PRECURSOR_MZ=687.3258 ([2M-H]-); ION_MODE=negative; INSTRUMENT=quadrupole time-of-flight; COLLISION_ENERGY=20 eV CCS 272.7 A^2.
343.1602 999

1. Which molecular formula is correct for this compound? C18H24N4OS
2. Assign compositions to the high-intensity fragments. 343.1602 C18H23N4OS-
